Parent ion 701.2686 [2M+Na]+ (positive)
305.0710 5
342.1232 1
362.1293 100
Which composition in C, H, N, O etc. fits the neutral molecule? C16H19F2N3O3. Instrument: Bruker timsTOF Pro 2. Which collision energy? 40 eV. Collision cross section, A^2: 246.4.
